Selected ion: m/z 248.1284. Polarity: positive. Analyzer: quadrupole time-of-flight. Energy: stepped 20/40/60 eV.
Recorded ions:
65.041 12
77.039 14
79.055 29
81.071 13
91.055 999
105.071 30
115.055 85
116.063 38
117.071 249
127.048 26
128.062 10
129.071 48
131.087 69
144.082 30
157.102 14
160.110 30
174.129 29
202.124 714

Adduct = [M+H]+
Formula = C14H17NO3
Diagnostic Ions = 91.055 = benzyl/tropylium
Smiles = O=C(O)C(=O)N1CCC(Cc2ccccc2)CC1
